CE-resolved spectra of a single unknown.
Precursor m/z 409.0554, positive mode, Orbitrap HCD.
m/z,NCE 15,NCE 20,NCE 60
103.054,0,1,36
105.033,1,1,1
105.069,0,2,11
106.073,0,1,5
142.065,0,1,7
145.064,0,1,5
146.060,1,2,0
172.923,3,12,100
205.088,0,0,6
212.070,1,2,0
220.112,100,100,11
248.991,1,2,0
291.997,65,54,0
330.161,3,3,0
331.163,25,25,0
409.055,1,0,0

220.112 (C16H14N+) dominates at low energy and 172.923 (C5H2BrO2+) at high energy.
{"adduct": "[M+H]+", "fragments": "291.997 C13H11BrNO2+, 220.112 C16H14N+, 172.923 C5H2BrO2+, 105.069 C8H9+, 103.054 C8H7+", "formula": "C21H17BrN2O2", "smiles": "O=C(NCC(c1ccccc1)c1c[nH]c2ccccc12)c1ccc(Br)o1"}
